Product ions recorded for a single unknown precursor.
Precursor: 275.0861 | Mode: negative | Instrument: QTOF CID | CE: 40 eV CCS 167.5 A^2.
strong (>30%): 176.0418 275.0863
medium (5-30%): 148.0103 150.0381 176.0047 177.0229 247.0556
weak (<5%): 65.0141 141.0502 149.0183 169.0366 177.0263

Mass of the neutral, [M-H]- basis: 275.0861 + 1.0073 = 276.0934 Da
35 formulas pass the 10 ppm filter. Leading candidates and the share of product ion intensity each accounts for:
C14H16N2O2S +0.5 ppm, 96%
C9H17ClN6S +3.6 ppm, 90%
C11H17FN2O3S -3.7 ppm, 90%
Formula C14H16N2O2S matches the most product ion signal (+0.5 ppm, 8 rings plus double bonds).
My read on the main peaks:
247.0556 C12H11N2O2S-, loss of ethylene (C2H4)
176.0418 C9H8N2S-, loss of C5H7O2
176.0047 C8H4N2OS-, loss of C6H11O
150.0381 C8H8NS-, loss of C6H7NO2
149.0183 C7H5N2S-, loss of C7H10O2
148.0103 C7H4N2S-, loss of C7H11O2
Observed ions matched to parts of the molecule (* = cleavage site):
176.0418 *Nc1sc2c(c1C#N)CCCC2
150.0381 *Nc1sc2c(c1*)CCCC2
Record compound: N-(3-cyano-4,5,6,7-tetrahydro-1-benzothiophen-2-yl)oxolane-2-carboxamide [C14H16N2O2S] N#Cc1c(NC(=O)C2CCCO2)sc2c1CCCC2
